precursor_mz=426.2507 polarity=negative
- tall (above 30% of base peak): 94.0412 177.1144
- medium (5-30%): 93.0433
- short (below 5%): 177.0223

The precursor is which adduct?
[M+HCOO]-
Which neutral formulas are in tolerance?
C22H31N5O (-1.0 ppm), C14H33ClFN9 (-1.7 ppm), C17H31F4N5 (+2.5 ppm), C14H32FN7O4 (+6.6 ppm); 24 CHNOPSFCl formulas within 10 ppm
Elemental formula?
C22H31N5O
Annotated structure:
CCCC(CCc1ccccc1)NC(=O)N1CCC(Nc2cccnn2)CC1
Which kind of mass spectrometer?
Bruker timsTOF Pro 2
CE:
60 eV
Collision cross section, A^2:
210.1
